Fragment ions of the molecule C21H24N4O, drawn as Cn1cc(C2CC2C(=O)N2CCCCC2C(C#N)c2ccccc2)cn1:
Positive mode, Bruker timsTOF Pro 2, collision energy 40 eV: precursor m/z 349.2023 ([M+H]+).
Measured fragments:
149.0715|100 [C8H9N2O+]
84.0812|74 [C5H10N+]
121.0765|57 [C7H9N2+]
94.0655|16 [C6H8N+]
80.0498|7 [C5H6N+]
107.0608|6 [C6H7N2+]
108.0447|6 [C6H6NO+]
122.0610|5 [C7H8NO+]
